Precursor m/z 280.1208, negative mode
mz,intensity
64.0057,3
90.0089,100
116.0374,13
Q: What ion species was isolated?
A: [M-H]-
Q: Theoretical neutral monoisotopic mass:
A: 281.1277
Q: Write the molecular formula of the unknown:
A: C15H15N5O
Q: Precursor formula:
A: C15H14N5O-
Q: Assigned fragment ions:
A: 90.0089 C4N3-
Q: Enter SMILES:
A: N#Cc1cnn(-c2ccc(C(=O)N3CCCC3)cc2)c1N
Q: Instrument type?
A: Bruker timsTOF Pro 2
Q: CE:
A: 60 eV
